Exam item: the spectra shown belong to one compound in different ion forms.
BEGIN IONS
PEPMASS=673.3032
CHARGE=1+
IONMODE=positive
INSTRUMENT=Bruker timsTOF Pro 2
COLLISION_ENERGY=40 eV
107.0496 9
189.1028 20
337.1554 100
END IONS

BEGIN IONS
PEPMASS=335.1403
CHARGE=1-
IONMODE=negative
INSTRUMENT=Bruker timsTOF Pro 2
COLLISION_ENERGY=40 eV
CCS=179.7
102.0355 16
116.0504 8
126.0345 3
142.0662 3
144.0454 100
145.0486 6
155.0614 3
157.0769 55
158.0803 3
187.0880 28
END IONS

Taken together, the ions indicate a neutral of 336.1480 from 673.3032 as [2M+H]+, 336.1476 from 335.1403 as [M-H]-.
FORMULA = C20H20N2O3
FRAGMENTS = from the [2M+H]+ precursor, 337.1554 C20H21N2O3+; 189.1028 C11H13N2O+; 107.0496 C7H7O+
SMILES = N#Cc1cccc(C2CN(C(=O)CCc3ccc(O)cc3)CCO2)c1
